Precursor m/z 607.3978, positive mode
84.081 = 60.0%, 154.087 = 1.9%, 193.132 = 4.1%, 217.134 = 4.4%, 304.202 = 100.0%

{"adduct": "[2M+H]+", "formula": "C17H25N3O2", "fragments": "304.202 C17H26N3O2+; 217.134 C13H17N2O+; 84.081 C5H10N+", "smiles": "CCN(Cc1cccc(NC(=O)C2CCCCN2)c1)C(C)=O", "instrument": "Bruker timsTOF Pro 2", "collision_energy": "40 eV", "ccs": "238.6"}
